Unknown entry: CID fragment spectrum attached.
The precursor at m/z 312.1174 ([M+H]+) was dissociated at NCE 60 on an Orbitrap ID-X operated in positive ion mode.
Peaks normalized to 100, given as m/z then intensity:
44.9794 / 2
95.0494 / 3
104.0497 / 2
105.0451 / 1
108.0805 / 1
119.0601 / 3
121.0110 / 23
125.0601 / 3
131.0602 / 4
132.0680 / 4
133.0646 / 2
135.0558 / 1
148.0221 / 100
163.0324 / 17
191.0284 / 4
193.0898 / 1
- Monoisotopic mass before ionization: 311.1092
- From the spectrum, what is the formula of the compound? C17H17N3OS
- Which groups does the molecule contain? methoxy; benzene ring
- Proposed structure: COc1cccc(C2=NN(C(N)=S)C(c3ccccc3)C2)c1
- Identified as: 3-(3-methoxyphenyl)-5-phenyl-4,5-dihydro-1H-pyrazole-1-carbothioamide
